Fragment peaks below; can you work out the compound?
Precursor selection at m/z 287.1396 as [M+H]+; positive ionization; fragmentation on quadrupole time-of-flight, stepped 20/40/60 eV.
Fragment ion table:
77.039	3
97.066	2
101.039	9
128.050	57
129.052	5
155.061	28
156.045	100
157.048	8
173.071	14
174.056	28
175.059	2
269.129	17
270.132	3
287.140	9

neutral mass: 286.1317
precursor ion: C16H19N2O3+
fragments: 269.129 C16H17N2O2+; 173.071 C10H9N2O+; 156.045 C10H6NO+; 155.061 C10H7N2+; 128.050 C9H6N+; 77.039 C6H5+
neutral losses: H2O (water) to 269.129
diagnostic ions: 77.039 = phenyl
formula: C16H18N2O3
rdbe: 9
groups: amide, alcohol, benzene ring, pyridine
smiles: O=C(NC1(CO)CCOCC1)c1cccc2cccnc12
